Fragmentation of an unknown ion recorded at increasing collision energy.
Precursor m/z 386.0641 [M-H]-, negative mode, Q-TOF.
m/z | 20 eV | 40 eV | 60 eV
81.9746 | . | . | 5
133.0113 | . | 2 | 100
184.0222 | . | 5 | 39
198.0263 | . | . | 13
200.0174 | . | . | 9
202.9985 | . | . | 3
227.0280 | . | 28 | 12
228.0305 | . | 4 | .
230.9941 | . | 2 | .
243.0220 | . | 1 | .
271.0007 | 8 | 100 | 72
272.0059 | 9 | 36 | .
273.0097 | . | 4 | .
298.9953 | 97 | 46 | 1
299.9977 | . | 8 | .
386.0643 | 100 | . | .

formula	C18H17N3O3S2
name	2-({4-hydroxy-5-phenylthieno[2,3-d]pyrimidin-2-yl}sulfanyl)-1-(morpholin-4-yl)ethan-1-one
smiles	O=C(CSc1nc(O)c2c(-c3ccccc3)csc2n1)N1CCOCC1
